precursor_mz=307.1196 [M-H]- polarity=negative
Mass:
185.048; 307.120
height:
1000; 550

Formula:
C17H16N4O2
Molecular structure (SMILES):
c1(-c2cccc(NC(=O)C(OC)c3ccccc3)c2)nnc[nH]1
Instrument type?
Bruker timsTOF Pro 2
CE:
20 eV
CCS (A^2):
177.8
